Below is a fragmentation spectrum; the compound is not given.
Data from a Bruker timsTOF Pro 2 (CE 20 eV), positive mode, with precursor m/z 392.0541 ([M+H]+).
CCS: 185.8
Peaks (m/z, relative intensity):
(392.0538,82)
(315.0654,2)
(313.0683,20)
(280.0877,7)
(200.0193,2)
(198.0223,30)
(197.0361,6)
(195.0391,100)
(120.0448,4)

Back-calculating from [M+H]+, 392.0541 - 1.0073 yields a neutral mass of 391.0468 Da.
formula_candidates=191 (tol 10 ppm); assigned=C17H14FN3O3S2; error=+1.9 ppm; rdbe=12
Explained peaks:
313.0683 C16H12FN3OS+, loss of CH3O2S
198.0223 C8H8NO3S+, loss of C9H7FN2S
195.0391 C9H8FN2S+, loss of C8H7NO3S
120.0448 C7H6NO+, loss of C10H9FN2O2S2
Likely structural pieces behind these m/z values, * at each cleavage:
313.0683 *Nc1ccccc1C(=O)Nc1nc(-c2cccc(F)c2)cs1
198.0223 *C(=O)c1ccccc1NS(C)(=O)=O
195.0391 *Nc1nc(-c2cccc(F)c2)cs1
All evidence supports C17H14FN3O3S2 with the connectivity CS(=O)(=O)Nc1ccccc1C(=O)Nc1nc(-c2cccc(F)c2)cs1.
Similar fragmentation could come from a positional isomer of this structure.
